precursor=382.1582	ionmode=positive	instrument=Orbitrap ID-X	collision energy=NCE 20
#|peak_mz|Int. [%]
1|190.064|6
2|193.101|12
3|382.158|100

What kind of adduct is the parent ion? [M+H]+
Which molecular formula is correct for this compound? C21H23N3O2S
What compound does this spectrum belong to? 4-phenyl-2-{[1-(propan-2-yl)-1H-imidazol-4-yl]sulfonyl}-1,2,3,4-tetrahydroisoquinoline
Which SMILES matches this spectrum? CC(C)n1cnc(S(=O)(=O)N2Cc3ccccc3C(c3ccccc3)C2)c1
